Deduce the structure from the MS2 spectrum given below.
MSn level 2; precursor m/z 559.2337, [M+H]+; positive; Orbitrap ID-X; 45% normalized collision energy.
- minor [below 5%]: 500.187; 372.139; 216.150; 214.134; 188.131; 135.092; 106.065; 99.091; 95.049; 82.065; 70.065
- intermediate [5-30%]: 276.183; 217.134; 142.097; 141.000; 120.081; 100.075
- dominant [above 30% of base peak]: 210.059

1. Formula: C26H34N6O6S
2. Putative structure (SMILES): NC(N)=NCCCCC(=O)Nc1ccc(CC(NC(=O)C2CCCN2S(=O)(=O)c2ccccc2)C(=O)O)cc1
